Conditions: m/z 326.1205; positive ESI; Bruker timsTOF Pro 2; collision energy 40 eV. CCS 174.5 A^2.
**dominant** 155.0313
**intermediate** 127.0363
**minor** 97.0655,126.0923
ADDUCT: [M+H]+
NEUTRAL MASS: 325.1126
CANDIDATE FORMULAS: C11H20F5NO2S (-0.8 ppm), C16H17F2NO4 (+2.0 ppm), C11H21ClFN5OS (-2.2 ppm), C14H14F3N5O (-5.6 ppm), C14H25ClFNS2 (+9.6 ppm); 51 CHNOPSFCl formulas within 10 ppm
FORMULA: C16H17F2NO4
FRAGMENTS: 155.0313 C8H5F2O+; 127.0363 C7H5F2+; 126.0923 C7H12NO+
SMILES: O=C(c1ccc(C(F)F)cc1)N1CC2COCCC2(C(=O)O)C1
